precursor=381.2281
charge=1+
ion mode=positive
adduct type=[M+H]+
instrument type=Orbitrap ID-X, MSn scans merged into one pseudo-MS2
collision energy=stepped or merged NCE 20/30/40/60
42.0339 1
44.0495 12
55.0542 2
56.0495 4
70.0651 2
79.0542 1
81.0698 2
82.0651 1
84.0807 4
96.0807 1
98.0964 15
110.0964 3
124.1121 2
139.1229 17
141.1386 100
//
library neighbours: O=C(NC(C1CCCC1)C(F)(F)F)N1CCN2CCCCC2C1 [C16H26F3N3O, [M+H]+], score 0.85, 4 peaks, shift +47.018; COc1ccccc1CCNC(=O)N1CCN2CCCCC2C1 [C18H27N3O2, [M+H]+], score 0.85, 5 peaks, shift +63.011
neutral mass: 380.2212
candidate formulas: C12H26F2N10O2 (0.0 ppm), C22H28N4O2 (-1.1 ppm), C15H28N10S (-2.9 ppm); 21 CHNOPSFCl formulas within 5 ppm
formula: C22H28N4O2
precursor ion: C22H29N4O2+
smiles: O=C(NCc1ccc(Cn2ccccc2=O)cc1)N1CCN2CCCCC2C1
